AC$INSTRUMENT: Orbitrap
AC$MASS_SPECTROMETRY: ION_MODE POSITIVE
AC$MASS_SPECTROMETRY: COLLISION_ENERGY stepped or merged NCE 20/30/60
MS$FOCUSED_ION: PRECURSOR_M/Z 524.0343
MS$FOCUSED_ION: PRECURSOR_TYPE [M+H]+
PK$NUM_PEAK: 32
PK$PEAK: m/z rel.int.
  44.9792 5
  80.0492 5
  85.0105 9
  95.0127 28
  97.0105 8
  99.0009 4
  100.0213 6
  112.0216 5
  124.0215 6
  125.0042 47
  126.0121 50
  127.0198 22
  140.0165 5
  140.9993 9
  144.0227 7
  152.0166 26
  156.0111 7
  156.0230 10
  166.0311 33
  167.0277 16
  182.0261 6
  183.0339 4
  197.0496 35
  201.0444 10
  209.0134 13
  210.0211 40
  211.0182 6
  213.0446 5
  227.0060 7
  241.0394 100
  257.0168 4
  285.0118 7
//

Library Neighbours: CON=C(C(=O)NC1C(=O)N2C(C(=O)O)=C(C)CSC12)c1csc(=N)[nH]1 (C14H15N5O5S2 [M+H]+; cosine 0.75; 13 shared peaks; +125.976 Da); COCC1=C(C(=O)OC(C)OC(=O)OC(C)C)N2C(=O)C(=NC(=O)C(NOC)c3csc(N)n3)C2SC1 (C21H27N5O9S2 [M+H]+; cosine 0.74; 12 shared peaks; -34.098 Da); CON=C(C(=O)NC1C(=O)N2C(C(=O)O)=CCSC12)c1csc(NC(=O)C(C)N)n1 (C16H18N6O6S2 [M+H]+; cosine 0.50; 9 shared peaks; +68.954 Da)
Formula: C19H17N5O7S3
Fragments: 210.0211 C9H8NO3S+; 197.0496 C7H9N4OS+; 167.0277 C7H7N2OS+; 152.0166 C7H6NOS+; 127.0198 C4H5N3S+; 126.0121 C4H4N3S+; 125.0042 C4H3N3S+; 95.0127 C5H3O2+
Smiles: CON=C(C(=O)NC1C(=O)N2C(C(=O)O)=C(CSC(=O)c3ccco3)CSC12)c1csc(N)n1
Name: Ceftiofur
